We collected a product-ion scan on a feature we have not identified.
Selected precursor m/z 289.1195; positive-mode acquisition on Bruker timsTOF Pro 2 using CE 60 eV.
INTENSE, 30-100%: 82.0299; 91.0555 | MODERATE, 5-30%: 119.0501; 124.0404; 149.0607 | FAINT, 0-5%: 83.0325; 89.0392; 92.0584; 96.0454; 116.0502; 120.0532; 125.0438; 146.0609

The [M+H]+ assignment implies a neutral mass of 289.1195 - 1.0073 = 288.1122 Da.
Even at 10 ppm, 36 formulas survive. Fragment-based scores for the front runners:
C15H16N2O4 +4.2 ppm, 99%
C9H17N6O3P +7.8 ppm, 99%
C10H14F2N6O2 -8.4 ppm, 99%
Candidate C15H16N2O4 preferred (+4.2 ppm, RDBE 9); candidates such as C9H17N6O3P achieve the same coverage only with more heteroatom kinds.
Interpreting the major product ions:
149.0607 C9H9O2+, loss of C6H8N2O2
146.0609 C9H8NO+, loss of C6H9NO3
124.0404 C6H6NO2+, loss of C9H11NO2
119.0501 C8H7O+, loss of C7H10N2O3
91.0555 C7H7+, loss of C8H10N2O4; benzyl/tropylium
82.0299 C4H4NO+, loss of C11H13NO3
With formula C15H16N2O4, the structure that explains the spectrum is COC(=O)c1ccccc1CNC(=O)c1nc(C)oc1C.
